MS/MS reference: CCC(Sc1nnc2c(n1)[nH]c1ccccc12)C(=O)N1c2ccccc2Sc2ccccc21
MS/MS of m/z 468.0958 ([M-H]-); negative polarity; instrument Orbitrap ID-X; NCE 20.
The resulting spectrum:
>30% | 269.0493
5-30% | 198.0377
<5% | 142.0409
